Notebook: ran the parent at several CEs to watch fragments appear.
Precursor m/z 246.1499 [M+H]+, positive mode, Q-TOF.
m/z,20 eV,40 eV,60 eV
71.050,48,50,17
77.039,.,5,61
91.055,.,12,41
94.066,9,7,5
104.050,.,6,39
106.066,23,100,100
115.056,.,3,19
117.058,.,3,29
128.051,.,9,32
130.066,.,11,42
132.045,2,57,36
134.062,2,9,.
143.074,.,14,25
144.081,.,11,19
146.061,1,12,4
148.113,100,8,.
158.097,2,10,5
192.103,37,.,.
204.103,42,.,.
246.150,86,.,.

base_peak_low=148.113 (C10H14N+); base_peak_high=106.066 (C7H8N+)
Fragments: 204.103 C12H14NO2+, 192.103 C11H14NO2+, 148.113 C10H14N+, 146.061 C9H8NO+, 144.081 C10H10N+, 143.074 C10H9N+, 132.045 C8H6NO+, 130.066 C9H8N+
Formula: C15H19NO2
Smiles: C=CCCc1ccccc1NC(=O)C1CCCO1
